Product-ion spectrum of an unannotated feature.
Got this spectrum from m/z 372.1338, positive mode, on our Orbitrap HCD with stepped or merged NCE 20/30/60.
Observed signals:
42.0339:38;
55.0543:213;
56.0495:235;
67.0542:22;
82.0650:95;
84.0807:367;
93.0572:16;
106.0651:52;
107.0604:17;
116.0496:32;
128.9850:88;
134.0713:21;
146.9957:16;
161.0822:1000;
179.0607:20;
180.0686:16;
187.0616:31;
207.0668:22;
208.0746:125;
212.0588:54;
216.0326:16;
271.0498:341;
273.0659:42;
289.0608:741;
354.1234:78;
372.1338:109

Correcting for [M+H]+, the parent compound comes out at 372.1338 - 1.0073 = 371.1265 Da.
With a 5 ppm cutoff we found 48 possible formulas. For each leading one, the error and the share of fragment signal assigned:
C12H15F2N9O3 -0.2 ppm, 96%
C14H21N5O5S +0.5 ppm, 95%
C17H18ClN7O +1.0 ppm, 100%
C13H19FN7O3P -1.6 ppm, 90%
The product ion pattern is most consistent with C17H18ClN7O (mass error +1.0 ppm, RDBE 12).
The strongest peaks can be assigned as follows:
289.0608 C12H10ClN6O+, loss of C5H9N
271.0498 C12H8ClN6+, loss of C5H11NO
161.0822 C8H9N4+, loss of C9H10ClN3O
84.0807 C5H10N+, loss of C12H9ClN6O; tetrahydropyridinium (piperidine type)
56.0495 C3H6N+, loss of C14H13ClN6O
Give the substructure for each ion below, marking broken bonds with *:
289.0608 *n1cc(Cl)c(C(=O)Nc2cn[nH]c2-c2ccccn2)n1
161.0822 *Nc1cn[nH]c1-c1ccccn1
84.0807 *C1CCNCC1
Which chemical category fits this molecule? Carboxylic acid derivatives
The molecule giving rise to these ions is O=C(Nc1cn[nH]c1-c1ccccn1)c1nn(C2CCNCC2)cc1Cl (C17H18ClN7O).
